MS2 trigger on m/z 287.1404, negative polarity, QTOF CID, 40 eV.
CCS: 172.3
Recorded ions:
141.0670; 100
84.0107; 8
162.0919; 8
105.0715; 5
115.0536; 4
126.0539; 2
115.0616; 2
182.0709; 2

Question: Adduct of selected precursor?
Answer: [M-H]-
Question: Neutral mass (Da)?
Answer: 288.1474
Question: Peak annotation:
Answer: 162.0919 C10H12NO-; 141.0670 C6H9N2O2-; 115.0536 C9H7-; 105.0715 C8H9-; 84.0107 C3H2NO2-
Question: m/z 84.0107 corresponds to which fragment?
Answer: C3H2NO2-
Question: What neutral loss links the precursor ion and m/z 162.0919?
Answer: C6H7NO2
Question: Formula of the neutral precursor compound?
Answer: C16H20N2O3
Question: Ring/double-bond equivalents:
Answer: 8
Question: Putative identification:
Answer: N-[(2-hydroxy-2,3-dihydro-1H-inden-2-yl)methyl]-1-methyl-5-oxopyrrolidine-2-carboxamide
Question: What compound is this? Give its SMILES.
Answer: CN1C(=O)CCC1C(=O)NCC1(O)Cc2ccccc2C1
